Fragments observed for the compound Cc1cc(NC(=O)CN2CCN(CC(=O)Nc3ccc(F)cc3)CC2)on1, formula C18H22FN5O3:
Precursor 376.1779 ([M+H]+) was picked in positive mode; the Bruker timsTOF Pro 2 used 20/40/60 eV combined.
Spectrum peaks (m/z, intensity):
faint: 82.0662 [C5H8N+], 124.0567 [C7H7FN+], 176.0515 [C10H7FNO+], 182.0933, 321.1374. moderate: 83.0621 [C4H7N2+], 97.0772 [C5H9N2+], 111.0926 [C6H11N2+], 237.1352. intense: 98.0850 [C5H10N2+], 250.1360 [C13H17FN3O+], 376.1792 [C18H23FN5O3+].
